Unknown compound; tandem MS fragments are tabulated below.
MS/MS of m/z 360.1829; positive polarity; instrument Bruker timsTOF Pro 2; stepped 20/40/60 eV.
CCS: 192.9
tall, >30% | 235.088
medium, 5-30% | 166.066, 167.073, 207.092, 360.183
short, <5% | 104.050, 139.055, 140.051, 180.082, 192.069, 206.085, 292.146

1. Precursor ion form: [M+H]+
2. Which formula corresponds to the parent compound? C21H21N5O
3. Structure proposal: Cc1nc2cc(C(=O)NCCCn3cccn3)ccc2n1-c1ccccc1
4. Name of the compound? 2-methyl-1-phenyl-N-[3-(1H-pyrazol-1-yl)propyl]-1H-1,3-benzodiazole-5-carboxamide
